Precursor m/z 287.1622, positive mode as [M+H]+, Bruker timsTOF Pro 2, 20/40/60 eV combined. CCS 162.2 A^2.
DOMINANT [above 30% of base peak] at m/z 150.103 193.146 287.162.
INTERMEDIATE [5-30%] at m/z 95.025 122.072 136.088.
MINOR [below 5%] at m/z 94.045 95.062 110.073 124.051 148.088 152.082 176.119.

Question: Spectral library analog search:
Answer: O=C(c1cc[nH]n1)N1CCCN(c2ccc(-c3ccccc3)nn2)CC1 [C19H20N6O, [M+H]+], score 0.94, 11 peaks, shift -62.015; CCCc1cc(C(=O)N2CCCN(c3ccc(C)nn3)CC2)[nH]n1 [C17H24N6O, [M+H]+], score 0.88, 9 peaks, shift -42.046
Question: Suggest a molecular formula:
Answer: C14H18N6O
Question: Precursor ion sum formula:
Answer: C14H19N6O+
Question: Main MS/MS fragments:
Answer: 193.146 C10H17N4+; 150.103 C8H12N3+; 136.088 C7H10N3+; 122.072 C6H8N3+; 95.025 C4H3N2O+
Question: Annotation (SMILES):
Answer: C(=O)(c1cnc[nH]1)N1CCCN(c2ccc(C)nn2)CC1
